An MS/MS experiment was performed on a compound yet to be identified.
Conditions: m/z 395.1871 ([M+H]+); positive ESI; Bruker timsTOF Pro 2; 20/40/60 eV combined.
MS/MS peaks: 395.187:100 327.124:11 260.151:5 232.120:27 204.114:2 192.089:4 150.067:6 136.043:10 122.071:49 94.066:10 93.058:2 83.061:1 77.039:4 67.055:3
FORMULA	C17H26N6O3S
SMILES	C1Cc2nnn(C3CCCC3)c2CC1c1nc(C(C)(C)NS(C)(=O)=O)no1
